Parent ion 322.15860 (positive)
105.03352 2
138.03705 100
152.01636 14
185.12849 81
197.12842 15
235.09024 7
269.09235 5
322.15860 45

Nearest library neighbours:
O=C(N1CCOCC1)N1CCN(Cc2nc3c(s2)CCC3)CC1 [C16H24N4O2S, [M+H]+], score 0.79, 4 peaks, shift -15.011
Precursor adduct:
[M+H]+
Neutral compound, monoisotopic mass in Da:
321.1511
Deduce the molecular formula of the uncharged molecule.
C16H23N3O2S
Q: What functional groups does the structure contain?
amide; tertiary amine; morpholine; pyrrolidine; thiazole
SMILES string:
O=C(C1CN(Cc2nc3c(s2)CCC3)CCO1)N1CCCC1
Compound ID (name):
4-({4H,5H,6H-cyclopenta[d][1,3]thiazol-2-yl}methyl)-2-(pyrrolidine-1-carbonyl)morpholine
MS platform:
Orbitrap ID-X
Which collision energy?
NCE 30%
